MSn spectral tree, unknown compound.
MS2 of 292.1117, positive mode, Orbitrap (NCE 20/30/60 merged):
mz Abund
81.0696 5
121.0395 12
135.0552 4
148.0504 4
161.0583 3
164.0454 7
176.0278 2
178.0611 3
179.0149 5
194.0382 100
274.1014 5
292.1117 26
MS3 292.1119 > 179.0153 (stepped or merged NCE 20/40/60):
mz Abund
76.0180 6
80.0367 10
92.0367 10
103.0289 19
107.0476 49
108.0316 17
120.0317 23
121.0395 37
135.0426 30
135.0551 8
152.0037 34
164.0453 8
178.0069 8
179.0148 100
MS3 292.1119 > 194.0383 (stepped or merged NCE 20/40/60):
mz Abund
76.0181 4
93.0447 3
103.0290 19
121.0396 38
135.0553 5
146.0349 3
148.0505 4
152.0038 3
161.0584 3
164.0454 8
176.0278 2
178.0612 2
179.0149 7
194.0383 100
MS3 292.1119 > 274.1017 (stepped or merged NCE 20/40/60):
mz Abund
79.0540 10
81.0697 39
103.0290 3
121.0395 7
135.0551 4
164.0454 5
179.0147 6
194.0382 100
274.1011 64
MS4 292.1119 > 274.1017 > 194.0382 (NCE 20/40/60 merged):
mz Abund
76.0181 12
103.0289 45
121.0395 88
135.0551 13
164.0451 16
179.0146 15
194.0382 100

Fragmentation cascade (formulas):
C14H18N3O2S+ -(C6H10O)-> C8H8N3OS+
C14H18N3O2S+ -(H2O)-> C14H16N3OS+ -(C6H8)-> C8H8N3OS+
Precursor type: [M+H]+. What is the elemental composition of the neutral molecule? C14H17N3O2S. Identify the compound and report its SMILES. c1(SC)ncc2ccc(=O)n(C3CCCC3(C)O)c2n1. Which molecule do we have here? 8-((1S,2S)-2-Hydroxy-2-methylcyclopentyl)-2-(methylthio)pyrido[2,3-d]pyrimidin-7(8H)-one.
